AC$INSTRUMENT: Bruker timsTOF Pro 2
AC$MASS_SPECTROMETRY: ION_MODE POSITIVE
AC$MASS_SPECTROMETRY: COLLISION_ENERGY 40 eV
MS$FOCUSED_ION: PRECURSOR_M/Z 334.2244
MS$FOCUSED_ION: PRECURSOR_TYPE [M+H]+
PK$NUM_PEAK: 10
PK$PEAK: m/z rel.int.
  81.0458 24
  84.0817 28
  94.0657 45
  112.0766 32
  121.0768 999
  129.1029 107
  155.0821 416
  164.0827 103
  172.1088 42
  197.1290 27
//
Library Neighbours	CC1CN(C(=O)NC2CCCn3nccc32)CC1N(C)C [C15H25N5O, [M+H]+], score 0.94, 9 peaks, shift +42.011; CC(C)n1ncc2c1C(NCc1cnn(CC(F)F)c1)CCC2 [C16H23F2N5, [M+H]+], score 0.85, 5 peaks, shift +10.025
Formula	C17H27N5O2
Precursor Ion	C17H28N5O2+
Fragments	164.0827 C8H10N3O+; 155.0821 C7H11N2O2+; 129.1029 C6H13N2O+; 121.0768 C7H9N2+; 94.0657 C6H8N+
Rdbe	7
Name	2-methyl-4-(morpholin-4-yl)-N-{4H,5H,6H,7H-pyrazolo[1,5-a]pyridin-4-yl}pyrrolidine-1-carboxamide
Smiles	CC1CC(N2CCOCC2)CN1C(=O)NC1CCCn2nccc21
